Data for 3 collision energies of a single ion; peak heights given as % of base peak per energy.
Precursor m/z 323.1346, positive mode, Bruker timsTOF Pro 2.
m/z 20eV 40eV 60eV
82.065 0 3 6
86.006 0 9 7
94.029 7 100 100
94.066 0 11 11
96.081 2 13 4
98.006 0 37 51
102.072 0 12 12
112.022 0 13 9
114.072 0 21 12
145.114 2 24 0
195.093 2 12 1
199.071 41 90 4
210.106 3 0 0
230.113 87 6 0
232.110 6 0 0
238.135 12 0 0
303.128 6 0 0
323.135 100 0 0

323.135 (C15H20FN4OS+) is most intense at low collision energy but is overtaken by 94.029 (C5H4NO+) at high collision energy.
Identify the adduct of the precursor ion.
[M+H]+
Assigned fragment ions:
238.135 C12H17FN3O+; 230.113 C10H17FN3S+; 199.071 C9H12FN2S+; 195.093 C10H12FN2O+; 145.114 C7H14FN2+; 114.072 C6H9FN+; 112.022 C5H6NS+; 102.072 C5H9FN+
Elemental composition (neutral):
C15H19FN4OS
Give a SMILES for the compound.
CN(CC1CC(F)CN1Cc1nccs1)C(=O)c1cc[nH]c1
